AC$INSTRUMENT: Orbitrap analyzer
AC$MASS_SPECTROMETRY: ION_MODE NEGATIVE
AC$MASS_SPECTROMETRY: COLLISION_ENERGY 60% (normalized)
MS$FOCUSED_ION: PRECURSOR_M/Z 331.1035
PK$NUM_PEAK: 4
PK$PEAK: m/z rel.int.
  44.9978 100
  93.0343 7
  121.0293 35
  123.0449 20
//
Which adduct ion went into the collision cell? [M+HCOO]-. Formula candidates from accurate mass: C13H18O7 (+0.2 ppm), C8H15N8O2P (-0.9 ppm), C9H15ClN8O (-1.5 ppm), C7H19FN6OS2 (+2.5 ppm); 19 CHNOPSFCl formulas within 5 ppm. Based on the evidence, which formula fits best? C13H18O7. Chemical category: Carbohydrates and carbohydrate conjugates. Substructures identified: alcohol; glycoside; benzene ring. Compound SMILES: C1(Oc2ccccc2CO)OC(CO)C(O)C(O)C1O. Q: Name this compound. salicin. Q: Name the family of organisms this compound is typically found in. Salicaceae.
